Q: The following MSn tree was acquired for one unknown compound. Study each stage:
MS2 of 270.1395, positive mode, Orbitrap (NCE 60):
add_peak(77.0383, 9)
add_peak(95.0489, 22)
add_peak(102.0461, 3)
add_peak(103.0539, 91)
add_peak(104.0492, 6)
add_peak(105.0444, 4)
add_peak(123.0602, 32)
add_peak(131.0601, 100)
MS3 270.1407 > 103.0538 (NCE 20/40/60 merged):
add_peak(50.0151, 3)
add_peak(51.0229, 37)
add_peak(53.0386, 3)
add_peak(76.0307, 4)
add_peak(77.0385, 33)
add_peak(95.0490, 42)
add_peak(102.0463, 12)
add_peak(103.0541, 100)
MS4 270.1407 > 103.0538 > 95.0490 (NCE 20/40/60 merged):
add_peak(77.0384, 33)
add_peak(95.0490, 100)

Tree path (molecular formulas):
C16H17FN3+ -(C8H10FN3)-> C8H7+
Q: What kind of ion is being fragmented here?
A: [M+H]+
Q: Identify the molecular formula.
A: C16H16FN3
Q: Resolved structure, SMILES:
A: c1cccc(F)c1C(C)NCc1ccc2cn[nH]c2c1
